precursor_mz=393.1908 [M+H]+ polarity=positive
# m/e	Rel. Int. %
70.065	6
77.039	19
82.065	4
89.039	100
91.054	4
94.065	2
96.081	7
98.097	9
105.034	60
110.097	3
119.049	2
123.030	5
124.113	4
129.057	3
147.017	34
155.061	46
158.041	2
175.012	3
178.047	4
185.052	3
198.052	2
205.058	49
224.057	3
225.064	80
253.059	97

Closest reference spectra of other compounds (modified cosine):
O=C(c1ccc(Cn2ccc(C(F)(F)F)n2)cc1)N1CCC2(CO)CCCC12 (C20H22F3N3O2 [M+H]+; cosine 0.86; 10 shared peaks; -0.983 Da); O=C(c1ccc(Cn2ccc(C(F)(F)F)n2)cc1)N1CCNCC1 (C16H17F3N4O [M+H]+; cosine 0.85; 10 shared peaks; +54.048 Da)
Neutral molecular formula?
C20H23F3N4O
Q: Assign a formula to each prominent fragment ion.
253.059 C12H8F3N2O+; 225.064 C11H8F3N2+; 147.017 C5H2F3N2+; 105.034 C7H5O+; 98.097 C6H12N+; 96.081 C6H10N+; 89.039 C7H5+; 77.039 C6H5+
Characteristic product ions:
105.034 = benzoyl, 91.054 = benzyl/tropylium, 77.039 = phenyl, 70.065 = pyrrolinium (proline/pyrrolidine immonium)
Which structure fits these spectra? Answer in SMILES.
CN1C2CCC1CN(C(=O)c1ccc(Cn3ccc(C(F)(F)F)n3)cc1)CC2
Instrument:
Bruker timsTOF Pro 2
Energy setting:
60 eV
CCS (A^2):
195.4
